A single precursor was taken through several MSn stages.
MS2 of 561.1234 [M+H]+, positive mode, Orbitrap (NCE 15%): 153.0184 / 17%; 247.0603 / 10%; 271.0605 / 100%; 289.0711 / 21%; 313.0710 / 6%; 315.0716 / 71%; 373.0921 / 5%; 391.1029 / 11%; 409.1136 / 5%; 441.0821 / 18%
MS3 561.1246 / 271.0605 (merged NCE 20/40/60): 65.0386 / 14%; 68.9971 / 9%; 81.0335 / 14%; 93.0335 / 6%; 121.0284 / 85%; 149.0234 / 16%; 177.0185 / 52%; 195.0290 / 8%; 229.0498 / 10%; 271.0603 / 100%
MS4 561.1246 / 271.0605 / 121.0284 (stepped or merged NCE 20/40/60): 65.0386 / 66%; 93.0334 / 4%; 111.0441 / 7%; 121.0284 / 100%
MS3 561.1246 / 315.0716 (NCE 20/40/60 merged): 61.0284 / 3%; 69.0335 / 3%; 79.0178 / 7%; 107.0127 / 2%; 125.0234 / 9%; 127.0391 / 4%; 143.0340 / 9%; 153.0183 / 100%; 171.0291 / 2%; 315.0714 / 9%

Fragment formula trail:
C26H25O14+, minus C11H14O9 gives C15H11O5+, minus C8H6O3 gives C7H5O2+
C26H25O14+, minus C13H10O5 gives C13H15O9+
Formula: C26H24O14
Class: Carbohydrates and carbohydrate conjugates
Smiles: O=C(OC1C(c2c(O)cc(O)c(C(=O)c3ccc(O)cc3)c2O)OC(CO)C(O)C1O)c1cc(O)c(O)c(O)c1
